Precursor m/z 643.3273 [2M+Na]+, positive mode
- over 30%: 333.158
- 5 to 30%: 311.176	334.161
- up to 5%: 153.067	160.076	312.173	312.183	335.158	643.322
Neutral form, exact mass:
310.1681
Molecular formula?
C19H22N2O2
Major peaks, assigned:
333.158 C19H22N2NaO2+
Connectivity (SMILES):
Cn1c(C(=O)NC(c2ccccc2)C2CCCC2)cccc1=O
MS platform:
Bruker timsTOF Pro 2
CE:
20/40/60 eV combined
Collision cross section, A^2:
261.5
